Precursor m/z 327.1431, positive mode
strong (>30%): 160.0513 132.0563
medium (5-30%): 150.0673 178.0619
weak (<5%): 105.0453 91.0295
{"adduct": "[M+H]+", "formula": "C15H17F3N4O", "fragments": "160.0513 C8H6N3O+", "smiles": "Cn1cnc2c(C(=O)N3CCCCCC3C(F)(F)F)ccnc21", "name": "1-{3-methyl-3H-imidazo[4,5-b]pyridine-7-carbonyl}-2-(trifluoromethyl)azepane", "instrument": "Bruker timsTOF Pro 2", "collision_energy": "40 eV", "ccs": "169.1"}
